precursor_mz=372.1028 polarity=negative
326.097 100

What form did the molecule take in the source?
[M+HCOO]-
Neutral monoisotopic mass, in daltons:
327.1041
Assigned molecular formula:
C17H17N3O2S
Which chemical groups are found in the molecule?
amide, methoxy, pyridine, thiophene
Write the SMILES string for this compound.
COc1ccc(NC(=O)CC(c2ccsc2)n2cccc2)cn1
Instrument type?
Orbitrap ID-X
Which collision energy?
NCE 15
